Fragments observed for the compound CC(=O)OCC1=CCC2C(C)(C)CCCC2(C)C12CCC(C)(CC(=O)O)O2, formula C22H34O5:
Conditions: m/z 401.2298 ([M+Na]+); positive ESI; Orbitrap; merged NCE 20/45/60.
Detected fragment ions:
TALL, above 30% of base peak: 401.230
MEDIUM, 5-30%: 341.209
SHORT, below 5%: 83.010
